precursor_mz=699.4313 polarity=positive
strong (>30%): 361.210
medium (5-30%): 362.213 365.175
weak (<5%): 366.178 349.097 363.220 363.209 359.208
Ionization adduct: [2M+Na]+. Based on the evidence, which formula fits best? C18H30N2O4. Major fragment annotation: 361.210 C18H30N2NaO4+. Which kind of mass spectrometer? Bruker timsTOF Pro 2. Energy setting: stepped 20/40/60 eV. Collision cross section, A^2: 255.1.
